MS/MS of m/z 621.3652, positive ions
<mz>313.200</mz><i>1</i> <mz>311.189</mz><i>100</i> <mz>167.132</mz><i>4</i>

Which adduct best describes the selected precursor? [2M+H]+. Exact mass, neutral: 310.1794. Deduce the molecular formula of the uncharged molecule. C18H22N4O. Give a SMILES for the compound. c1(C(C)C)nnc2n1CCN(C(=O)C1CCc3ccccc31)C2. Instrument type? Bruker timsTOF Pro 2. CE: 40 eV. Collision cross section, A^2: 249.7.
